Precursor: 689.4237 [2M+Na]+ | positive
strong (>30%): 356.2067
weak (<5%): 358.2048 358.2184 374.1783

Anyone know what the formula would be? C17H27N5O2
Give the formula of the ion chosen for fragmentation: C34H54N10NaO4+
Exercise: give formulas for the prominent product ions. 356.2067 C17H27N5NaO2+
Proposed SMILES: Cc1nn(C(C)(C)C)cc1C(C)NC(=O)NCc1c(C)noc1C
Which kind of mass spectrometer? Bruker timsTOF Pro 2
CE: 20 eV
Collision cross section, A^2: 251.8
